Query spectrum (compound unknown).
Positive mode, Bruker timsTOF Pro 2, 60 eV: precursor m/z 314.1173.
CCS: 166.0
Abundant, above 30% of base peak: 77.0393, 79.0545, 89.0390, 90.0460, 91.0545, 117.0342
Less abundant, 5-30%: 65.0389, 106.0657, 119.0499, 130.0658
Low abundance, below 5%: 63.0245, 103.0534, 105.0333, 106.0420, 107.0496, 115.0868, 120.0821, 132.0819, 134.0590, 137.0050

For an [M+H]+ ion, the uncharged species has mass 314.1173 - 1.0073 = 313.1100 Da.
Accurate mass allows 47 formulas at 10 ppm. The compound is C13H19N3O4S (+1.3 ppm, 6 rings plus double bonds).
Fragment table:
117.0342 C8H5O+, loss of C5H15N3O3S
91.0545 C7H7+, loss of C6H13N3O4S
90.0460 C7H6+, loss of C6H14N3O4S
89.0390 C7H5+, loss of C6H15N3O4S
77.0393 C6H5+, loss of C7H15N3O4S; phenyl
Annotation: c1c(S(=O)(=O)N(CC)CC(=O)NC)ccc(C)c1C(N)=O, C13H19N3O4S
